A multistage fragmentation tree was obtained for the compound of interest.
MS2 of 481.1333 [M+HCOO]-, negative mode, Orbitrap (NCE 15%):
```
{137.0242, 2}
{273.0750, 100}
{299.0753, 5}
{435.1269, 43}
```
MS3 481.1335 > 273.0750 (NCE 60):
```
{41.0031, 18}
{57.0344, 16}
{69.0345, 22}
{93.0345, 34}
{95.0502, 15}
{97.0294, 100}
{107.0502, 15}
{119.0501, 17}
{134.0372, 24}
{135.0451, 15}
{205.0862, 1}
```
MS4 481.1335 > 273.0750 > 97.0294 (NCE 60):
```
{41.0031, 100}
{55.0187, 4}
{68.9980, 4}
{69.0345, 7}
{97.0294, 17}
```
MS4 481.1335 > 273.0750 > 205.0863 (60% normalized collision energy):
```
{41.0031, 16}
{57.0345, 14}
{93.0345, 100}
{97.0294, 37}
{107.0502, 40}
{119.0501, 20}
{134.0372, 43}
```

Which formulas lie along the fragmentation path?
C22H25O12- -(C7H12O7)-> C15H13O5- -(C10H8O3)-> C5H5O2-
- Neutral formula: C21H24O10
- NP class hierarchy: Shikimates and Phenylpropanoids > Flavonoids > Flavan-3-ols
- Report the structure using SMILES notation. O1c2cc(OC3OC(CO)C(O)C(O)C3O)cc(O)c2CC(O)C1c1ccc(O)cc1
